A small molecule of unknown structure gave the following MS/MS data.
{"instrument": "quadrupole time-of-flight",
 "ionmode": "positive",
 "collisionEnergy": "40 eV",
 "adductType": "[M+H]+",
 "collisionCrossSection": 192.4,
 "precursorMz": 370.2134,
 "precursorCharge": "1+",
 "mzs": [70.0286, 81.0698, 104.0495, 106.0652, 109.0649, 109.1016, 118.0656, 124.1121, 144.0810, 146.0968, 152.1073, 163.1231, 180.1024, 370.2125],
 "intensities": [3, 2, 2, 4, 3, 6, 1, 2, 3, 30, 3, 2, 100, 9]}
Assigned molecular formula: C21H27N3O3
Proposed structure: CC(C(=O)NC1CCN(c2ccccc2)C1)N1C(=O)C2CCCCC2C1=O
Identified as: 2-(1,3-dioxo-octahydro-1H-isoindol-2-yl)-N-(1-phenylpyrrolidin-3-yl)propanamide
